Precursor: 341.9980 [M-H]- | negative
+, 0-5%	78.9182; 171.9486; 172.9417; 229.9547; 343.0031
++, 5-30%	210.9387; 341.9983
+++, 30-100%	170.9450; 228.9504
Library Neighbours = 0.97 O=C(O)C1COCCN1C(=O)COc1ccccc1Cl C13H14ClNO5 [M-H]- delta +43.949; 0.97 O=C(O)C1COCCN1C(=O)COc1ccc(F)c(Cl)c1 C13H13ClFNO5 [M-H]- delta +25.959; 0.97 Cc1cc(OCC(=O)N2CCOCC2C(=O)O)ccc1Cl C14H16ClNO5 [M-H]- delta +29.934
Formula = C13H14BrNO5
Smiles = O=C(O)C1COCCN1C(=O)COc1cccc(Br)c1
Instrument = Bruker timsTOF Pro 2
Collision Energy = 20 eV
Ccs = 170.5
